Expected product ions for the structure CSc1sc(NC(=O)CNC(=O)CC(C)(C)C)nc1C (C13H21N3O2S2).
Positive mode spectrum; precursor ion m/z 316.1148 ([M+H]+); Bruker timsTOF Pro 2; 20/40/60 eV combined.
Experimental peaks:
high, over 30%:
161.021 [C5H9N2S2+]
mid, 5 to 30%:
99.081 [C6H11O+], 113.018 [C4H5N2S+], 145.997 [C4H6N2S2+], 163.017, 316.116 [C13H22N3O2S2+]
low, up to 5%:
128.971 [C4H3NS2+], 143.994 [C5H6NS2+], 156.103 [C8H14NO2+], 173.022 [C6H9N2S2+], 218.043 [C7H12N3OS2+]
